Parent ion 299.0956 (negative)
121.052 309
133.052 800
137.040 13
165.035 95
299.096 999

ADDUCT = [M-H]-
NEUTRAL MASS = 300.1023
FORMULA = C15H13FN4O2
GROUPS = amide, nitrile, benzene ring, pyrazole, aryl fluoride
SMILES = O1CC(C(=O)Nc2[nH]nc(C)c2C#N)Cc2cc(F)ccc21
INSTRUMENT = Bruker timsTOF Pro 2
COLLISION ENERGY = 20 eV
CCS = 169.3
